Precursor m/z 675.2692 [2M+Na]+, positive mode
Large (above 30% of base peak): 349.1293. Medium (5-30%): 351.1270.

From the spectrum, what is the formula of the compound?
C16H23ClN2O3
Parent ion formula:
C32H46Cl2N4NaO6+
MS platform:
Bruker timsTOF Pro 2
Energy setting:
40 eV
CCS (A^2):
248.0
